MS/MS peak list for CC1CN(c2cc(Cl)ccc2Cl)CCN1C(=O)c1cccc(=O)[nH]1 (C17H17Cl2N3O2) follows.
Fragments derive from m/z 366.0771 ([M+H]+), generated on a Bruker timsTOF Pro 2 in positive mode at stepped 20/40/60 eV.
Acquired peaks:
94.0293 | 53% / 103.0293 | 2% / 112.0401 | 4% / 121.0405 | 27% / 122.0243 | 24% / 165.0668 | 60% / 179.0824 | 11% / 202.0191 | 6% / 205.0979 | 14% / 243.0449 | 2% / 245.0608 | 2% / 309.0196 | 47% / 323.0348 | 16% / 348.0667 | 2% / 366.0776 | 100%
CCS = 184.4
